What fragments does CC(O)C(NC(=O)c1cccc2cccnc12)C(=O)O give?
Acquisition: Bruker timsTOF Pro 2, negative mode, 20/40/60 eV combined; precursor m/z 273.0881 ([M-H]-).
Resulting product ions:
above 30% of base peak: 128.0504 [C9H6N-], 185.0720 [C11H9N2O-], 211.0880 [C13H11N2O-]. 5-30%: 142.0657, 186.0628, 229.0624 [C12H9N2O3-], 273.0899 [C14H13N2O4-]. below 5%: 100.0038 [C3H2NO3-], 130.0662 [C9H8N-], 157.0763 [C10H9N2-], 183.0557 [C11H7N2O-].
